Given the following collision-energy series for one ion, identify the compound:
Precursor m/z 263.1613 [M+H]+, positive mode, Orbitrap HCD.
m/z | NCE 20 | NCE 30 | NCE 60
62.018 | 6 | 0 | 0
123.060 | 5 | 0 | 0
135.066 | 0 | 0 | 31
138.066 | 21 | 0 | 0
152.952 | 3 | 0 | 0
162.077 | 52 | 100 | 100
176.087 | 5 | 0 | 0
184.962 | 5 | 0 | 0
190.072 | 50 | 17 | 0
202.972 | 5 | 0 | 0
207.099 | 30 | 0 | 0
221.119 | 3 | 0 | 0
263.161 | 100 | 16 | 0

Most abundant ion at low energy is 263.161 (C12H19N6O+); at high energy it is 162.077 (C7H8N5+).
1. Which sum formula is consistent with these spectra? C12H18N6O
2. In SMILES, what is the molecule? CC(Nc1ncnc2nc[nH]c12)C(=O)NC(C)(C)C
